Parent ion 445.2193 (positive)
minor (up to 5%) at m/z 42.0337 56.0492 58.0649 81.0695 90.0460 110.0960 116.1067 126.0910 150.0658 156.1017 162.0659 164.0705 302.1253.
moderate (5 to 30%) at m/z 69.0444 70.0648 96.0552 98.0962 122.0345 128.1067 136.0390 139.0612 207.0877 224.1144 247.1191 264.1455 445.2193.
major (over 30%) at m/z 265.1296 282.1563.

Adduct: [M+H]+
Neutral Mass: 444.2121
Candidate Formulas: C21H28N6O5 (-0.2 ppm), C29H32O2S (-0.6 ppm), C15H37N6O3PS2 (+3.2 ppm); 74 CHNOPSFCl formulas within 5 ppm
Formula: C21H28N6O5
Fragments: 282.1563 C12H20N5O3+, 265.1296 C12H17N4O3+, 136.0390 C7H6NO2+, 122.0345 C5H4N3O+, 98.0962 C6H12N+
Groups: amide; nitro; urea; benzene ring; morpholine; pyrazole
Smiles: CCC(NC(=O)Nc1cnn(CC(=O)N2CC(C)OC(C)C2)c1)c1cccc([N+](=O)[O-])c1
Instrument: Orbitrap ID-X
Collision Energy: NCE 20/30/60 merged
